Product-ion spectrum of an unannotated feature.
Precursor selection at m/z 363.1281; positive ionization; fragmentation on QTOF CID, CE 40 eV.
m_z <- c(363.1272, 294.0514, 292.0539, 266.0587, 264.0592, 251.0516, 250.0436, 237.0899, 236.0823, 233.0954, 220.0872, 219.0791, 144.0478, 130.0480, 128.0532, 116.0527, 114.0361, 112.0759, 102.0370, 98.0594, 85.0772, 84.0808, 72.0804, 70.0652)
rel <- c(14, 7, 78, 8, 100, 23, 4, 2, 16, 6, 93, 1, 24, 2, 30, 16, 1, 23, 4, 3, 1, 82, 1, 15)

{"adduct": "[M+H]+", "neutral_mass": "362.1201", "fragments": "292.0539 C16H10N3OS+; 264.0592 C15H10N3S+; 220.0872 C14H10N3+; 144.0478 C6H10NOS+; 128.0532 C6H10NS+; 116.0527 C5H10NS+; 112.0759 C6H10NO+; 84.0808 C5H10N+", "neutral_losses": "C4H9N (pyrrolidine) to 292.0539", "diagnostic_ions": "70.0652 = pyrrolinium (proline/pyrrolidine immonium)", "formula": "C20H18N4OS", "smiles": "c12ccccc1nc(SCC(=O)N1CCCC1)n1c3ccccc3nc21"}
